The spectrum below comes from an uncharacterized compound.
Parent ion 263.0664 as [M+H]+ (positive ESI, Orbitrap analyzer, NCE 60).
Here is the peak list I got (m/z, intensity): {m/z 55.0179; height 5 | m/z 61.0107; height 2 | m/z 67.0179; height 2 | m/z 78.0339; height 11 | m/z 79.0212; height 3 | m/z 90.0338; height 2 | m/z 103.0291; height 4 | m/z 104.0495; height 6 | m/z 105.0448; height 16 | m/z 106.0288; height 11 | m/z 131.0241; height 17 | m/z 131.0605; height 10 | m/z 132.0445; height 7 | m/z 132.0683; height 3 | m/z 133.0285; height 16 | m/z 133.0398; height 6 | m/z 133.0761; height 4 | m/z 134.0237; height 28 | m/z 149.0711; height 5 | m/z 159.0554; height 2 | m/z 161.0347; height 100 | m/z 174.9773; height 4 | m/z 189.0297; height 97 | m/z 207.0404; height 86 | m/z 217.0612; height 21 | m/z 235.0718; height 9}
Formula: C12H10N2O5
Groups: carboxylic acid, benzene ring
Name: cinoxacin
Smiles: CCn1nc(C(=O)O)c(=O)c2cc3c(cc21)OCO3
